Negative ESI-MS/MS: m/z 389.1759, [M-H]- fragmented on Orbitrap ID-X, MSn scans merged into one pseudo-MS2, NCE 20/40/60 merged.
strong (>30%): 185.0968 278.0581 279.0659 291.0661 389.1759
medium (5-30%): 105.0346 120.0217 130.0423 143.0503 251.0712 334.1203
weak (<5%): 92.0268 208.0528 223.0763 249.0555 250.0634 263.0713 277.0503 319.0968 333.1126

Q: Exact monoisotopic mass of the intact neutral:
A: 390.1831
Q: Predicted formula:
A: C25H26O4
Q: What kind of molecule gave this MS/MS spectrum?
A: Phenylpropanoids and polyketides > Flavonoids
Q: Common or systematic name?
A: Licoflavone B
Q: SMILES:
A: c1c(O)c(CC=C(C)C)cc2c(=O)cc(-c3ccc(O)c(CC=C(C)C)c3)oc12
